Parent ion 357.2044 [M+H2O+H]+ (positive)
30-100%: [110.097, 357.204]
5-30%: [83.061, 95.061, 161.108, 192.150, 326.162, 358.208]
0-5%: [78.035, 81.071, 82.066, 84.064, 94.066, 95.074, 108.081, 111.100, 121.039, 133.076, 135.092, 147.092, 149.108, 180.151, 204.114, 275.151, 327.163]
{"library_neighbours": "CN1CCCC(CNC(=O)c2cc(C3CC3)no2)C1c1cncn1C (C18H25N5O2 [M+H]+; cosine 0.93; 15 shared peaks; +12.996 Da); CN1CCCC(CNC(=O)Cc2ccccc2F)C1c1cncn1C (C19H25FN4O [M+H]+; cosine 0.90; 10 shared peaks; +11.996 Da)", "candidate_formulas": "C16H31ClO5 (+1.6 ppm), C16H27N4O2P (-1.8 ppm), C10H24ClFN10 (+2.3 ppm), C18H22N6O (+3.1 ppm), C17H26N2O5 (+7.1 ppm); 34 CHNOPSFCl formulas within 10 ppm", "formula": "C18H22N6O", "fragments": "192.150 C11H18N3+; 161.108 C10H13N2+; 110.097 C7H12N+; 95.061 C5H7N2+; 83.061 C4H7N2+", "smiles": "CN1CCCC(CNC(=O)c2ccc(C#N)cn2)C1c1cncn1C", "instrument": "Bruker timsTOF Pro 2", "collision_energy": "stepped 20/40/60 eV", "ccs": "190.9"}
